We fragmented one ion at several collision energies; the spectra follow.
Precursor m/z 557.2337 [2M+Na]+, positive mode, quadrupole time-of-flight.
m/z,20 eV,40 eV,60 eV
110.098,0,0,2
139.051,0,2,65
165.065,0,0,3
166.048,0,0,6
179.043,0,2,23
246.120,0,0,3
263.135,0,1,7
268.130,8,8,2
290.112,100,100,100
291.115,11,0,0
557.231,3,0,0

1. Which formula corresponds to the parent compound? C12H17N3O4
2. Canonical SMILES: COc1cc(C(=O)N2CCCC(C(=O)O)C2)nn1C
3. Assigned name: (3S)-1-(5-methoxy-1-methyl-1H-pyrazole-3-carbonyl)piperidine-3-carboxylic acid
